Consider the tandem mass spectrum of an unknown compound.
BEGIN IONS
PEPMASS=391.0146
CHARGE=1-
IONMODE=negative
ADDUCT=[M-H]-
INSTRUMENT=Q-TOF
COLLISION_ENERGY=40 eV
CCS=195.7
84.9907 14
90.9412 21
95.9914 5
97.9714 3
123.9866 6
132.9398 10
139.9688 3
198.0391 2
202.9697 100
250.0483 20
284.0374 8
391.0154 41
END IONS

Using [M-H]-, the arithmetic 391.0146 + 1.0073 gives 392.0219 Da for M.
Of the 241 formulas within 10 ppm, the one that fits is C15H12ClF3N2O3S (+2.4 ppm, RDBE 9).
Working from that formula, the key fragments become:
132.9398 C3ClNOS-, loss of C12H11F3NO2
84.9907 CF3O-, loss of C14H11ClN2O2S
Explained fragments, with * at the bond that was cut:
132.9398 *c1snc(O)c1Cl
84.9907 *OC(F)(F)F
Best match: 4-chloro-3-hydroxy-N-[(1r,3r)-3-[3-(trifluoromethoxy)phenyl]cyclobutyl]-1,2-thiazole-5-carboxamide (C15H12ClF3N2O3S), SMILES FC(F)(F)Oc1cccc(C2CC(NC(=O)c3snc(O)c3Cl)C2)c1
